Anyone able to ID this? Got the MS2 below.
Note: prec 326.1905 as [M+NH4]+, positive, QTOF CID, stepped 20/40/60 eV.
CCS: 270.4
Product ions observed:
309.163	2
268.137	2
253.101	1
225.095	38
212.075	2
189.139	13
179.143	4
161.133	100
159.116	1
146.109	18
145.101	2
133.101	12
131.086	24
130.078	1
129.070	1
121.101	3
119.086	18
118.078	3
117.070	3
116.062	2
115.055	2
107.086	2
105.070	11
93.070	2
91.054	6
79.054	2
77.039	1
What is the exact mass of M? 308.1558
Give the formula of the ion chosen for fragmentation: C16H28N3O2S+
Which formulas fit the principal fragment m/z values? 225.095 C12H17O2S+, 161.133 C12H17+, 146.109 C11H14+
Determine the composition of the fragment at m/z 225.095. C12H17O2S+
Neutral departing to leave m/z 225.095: C4H11N3
Molecular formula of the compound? C16H24N2O2S
How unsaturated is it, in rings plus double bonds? 6
Which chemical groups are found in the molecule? nitrile; sulfonamide; benzene ring
Structure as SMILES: Cc1cc(C(C)(C)C)cc(C)c1S(=O)(=O)NC(C)CC#N
